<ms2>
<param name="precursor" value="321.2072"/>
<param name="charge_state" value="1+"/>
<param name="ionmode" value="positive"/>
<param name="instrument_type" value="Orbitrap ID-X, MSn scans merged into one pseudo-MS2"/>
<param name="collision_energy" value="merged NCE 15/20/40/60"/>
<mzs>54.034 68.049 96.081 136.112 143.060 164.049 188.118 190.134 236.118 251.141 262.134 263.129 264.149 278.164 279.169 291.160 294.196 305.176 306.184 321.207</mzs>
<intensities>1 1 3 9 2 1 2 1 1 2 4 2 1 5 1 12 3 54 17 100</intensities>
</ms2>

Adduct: [M+H]+
Formula: C20H24N4
Precursor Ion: C20H25N4+
Fragments: 306.184 C19H22N4+; 305.176 C19H21N4+; 291.160 C18H19N4+
Smiles: CC(C)(C)c1cc(N2CCCC2)n2ncc(-c3ccccc3)c2n1
